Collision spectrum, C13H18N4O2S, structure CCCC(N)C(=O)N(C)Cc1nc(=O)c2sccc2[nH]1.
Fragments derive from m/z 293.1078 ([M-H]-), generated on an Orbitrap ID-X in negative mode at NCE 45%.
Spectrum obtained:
41.998 7 CNO-
150.997 10 C6H3N2OS-
164.004 4 C7H4N2OS-
178.007 3 C7H4N3OS-
194.039 100 C8H8N3OS-
